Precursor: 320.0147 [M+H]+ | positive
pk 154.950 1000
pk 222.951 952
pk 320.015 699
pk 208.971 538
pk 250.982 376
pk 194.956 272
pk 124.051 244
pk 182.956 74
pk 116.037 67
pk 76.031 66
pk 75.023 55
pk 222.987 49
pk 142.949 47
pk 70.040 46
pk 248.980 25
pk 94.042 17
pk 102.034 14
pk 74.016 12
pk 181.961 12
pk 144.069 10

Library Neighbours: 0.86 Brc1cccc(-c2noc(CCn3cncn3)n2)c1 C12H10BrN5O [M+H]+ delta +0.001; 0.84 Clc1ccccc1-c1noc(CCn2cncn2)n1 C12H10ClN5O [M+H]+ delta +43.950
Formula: C12H10BrN5O
Smiles: Brc1ccccc1-c1noc(CCn2cncn2)n1
Name: 3-(2-bromophenyl)-5-[2-(1H-1,2,4-triazol-1-yl)ethyl]-1,2,4-oxadiazole
Instrument: Bruker timsTOF Pro 2
Collision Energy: stepped 20/40/60 eV
Ccs: 162.7
